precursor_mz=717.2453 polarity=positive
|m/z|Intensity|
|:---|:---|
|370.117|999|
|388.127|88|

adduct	[2M+Na]+
neutral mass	347.1270
formula	C20H17N3O3
instrument	Bruker timsTOF Pro 2
collision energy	20 eV
ccs	265.4
